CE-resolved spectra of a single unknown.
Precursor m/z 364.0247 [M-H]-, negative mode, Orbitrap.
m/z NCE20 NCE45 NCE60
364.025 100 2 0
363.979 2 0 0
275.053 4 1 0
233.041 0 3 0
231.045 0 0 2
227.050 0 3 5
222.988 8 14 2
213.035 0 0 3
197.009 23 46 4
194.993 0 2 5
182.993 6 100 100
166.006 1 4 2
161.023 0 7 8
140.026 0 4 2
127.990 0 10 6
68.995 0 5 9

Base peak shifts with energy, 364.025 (C14H11Cl2F3N3O-) first, then 182.993 (C5H3ClF3N2-) at the top of the ramp.
fragments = 197.009 C6H5ClF3N2-, 182.993 C5H3ClF3N2-
formula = C14H12Cl2F3N3O
smiles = Cc1cccc(NC(=O)Cn2nc(C(F)(F)F)c(Cl)c2C)c1Cl
name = N-(2-chloro-3-methylphenyl)-2-[4-chloro-5-methyl-3-(trifluoromethyl)-1H-pyrazol-1-yl]acetamide
